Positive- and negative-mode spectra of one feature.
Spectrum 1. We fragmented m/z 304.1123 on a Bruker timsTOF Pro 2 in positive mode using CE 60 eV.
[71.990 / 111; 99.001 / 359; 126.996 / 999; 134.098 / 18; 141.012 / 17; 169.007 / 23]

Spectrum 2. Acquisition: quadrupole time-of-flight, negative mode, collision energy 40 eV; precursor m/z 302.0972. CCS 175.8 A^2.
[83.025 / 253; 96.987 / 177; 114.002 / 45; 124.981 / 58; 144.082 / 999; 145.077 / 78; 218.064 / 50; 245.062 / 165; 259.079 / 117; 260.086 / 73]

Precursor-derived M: 303.1050 from 304.1123 as [M+H]+, 303.1045 from 302.0972 as [M-H]-.
formula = C15H17N3O2S
fragments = from the [M-H]- precursor, 260.086 C13H14N3OS-, 144.082 C10H10N-, 124.981 C4HN2OS-, 114.002 C4H4NOS-, 96.987 C3HN2S-
smiles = CC(=O)Nc1nc(C(=O)N(C)c2cc(C)cc(C)c2)cs1
